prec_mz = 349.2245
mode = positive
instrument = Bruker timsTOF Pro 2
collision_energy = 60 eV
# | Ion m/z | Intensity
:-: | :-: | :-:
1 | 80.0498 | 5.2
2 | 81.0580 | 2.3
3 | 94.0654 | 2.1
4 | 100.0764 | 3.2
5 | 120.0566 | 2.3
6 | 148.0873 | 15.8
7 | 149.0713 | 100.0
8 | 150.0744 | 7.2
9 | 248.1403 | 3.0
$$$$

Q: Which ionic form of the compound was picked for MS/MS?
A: [M+H]+
Q: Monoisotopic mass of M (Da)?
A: 348.2161
Q: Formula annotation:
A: C18H28N4O3
Q: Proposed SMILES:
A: CCCCC(=O)NCC1COCCN1C(=O)c1cc(C2CC2)n(C)n1
